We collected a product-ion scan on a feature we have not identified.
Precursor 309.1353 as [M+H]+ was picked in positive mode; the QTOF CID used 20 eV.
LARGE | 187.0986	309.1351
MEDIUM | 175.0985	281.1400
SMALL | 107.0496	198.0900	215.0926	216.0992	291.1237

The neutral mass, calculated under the [M+H]+ assumption, is 309.1353 - 1.0073 = 308.1280 Da.
Elemental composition C17H16N4O2 (+2.3 ppm, RDBE 12), picked from 36 formulas within 10 ppm.
Subformula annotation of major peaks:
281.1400 C16H17N4O+, loss of carbon monoxide (CO)
187.0986 C10H11N4+, loss of C7H6O2
175.0985 C9H11N4+, loss of C8H6O2
107.0496 C7H7O+, loss of C10H10N4O
Fragments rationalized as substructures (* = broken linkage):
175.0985 *Nc1ccccc1-c1nncn1C
107.0496 *COc1ccccc1
These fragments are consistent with N-[2-(4-methyl-4H-1,2,4-triazol-3-yl)phenyl]-2-phenoxyacetamide, C17H16N4O2 (Cn1cnnc1-c1ccccc1NC(=O)COc1ccccc1).
